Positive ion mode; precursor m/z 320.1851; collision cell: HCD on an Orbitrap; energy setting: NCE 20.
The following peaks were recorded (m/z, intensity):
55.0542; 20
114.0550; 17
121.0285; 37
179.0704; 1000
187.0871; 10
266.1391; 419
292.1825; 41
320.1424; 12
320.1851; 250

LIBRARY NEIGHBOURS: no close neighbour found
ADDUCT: [M+H]+
NEUTRAL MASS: 319.1784
FORMULA: C18H25NO4
RDBE: 7
SMILES: COCCOc1ccc(C(=O)N2CCC(OCC3CC3)C2)cc1
